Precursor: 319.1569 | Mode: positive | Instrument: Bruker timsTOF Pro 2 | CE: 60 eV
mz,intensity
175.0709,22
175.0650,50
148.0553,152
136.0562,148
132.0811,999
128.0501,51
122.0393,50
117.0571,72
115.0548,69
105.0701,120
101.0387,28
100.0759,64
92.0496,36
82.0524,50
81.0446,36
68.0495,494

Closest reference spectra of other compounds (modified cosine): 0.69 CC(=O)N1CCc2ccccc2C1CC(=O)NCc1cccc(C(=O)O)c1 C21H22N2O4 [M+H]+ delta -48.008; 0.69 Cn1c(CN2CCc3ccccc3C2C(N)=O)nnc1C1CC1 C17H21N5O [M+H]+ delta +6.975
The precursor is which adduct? [M+H]+
What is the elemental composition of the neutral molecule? C16H19FN4O2
RDBE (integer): 9
Contained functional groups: amide; methoxy; secondary amine; benzene ring; pyrrolidine; pyrazole; aryl fluoride
Give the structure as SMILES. n1cc(NC(=O)C2CC(OC)CN2)c(C)n1-c1ccccc1F
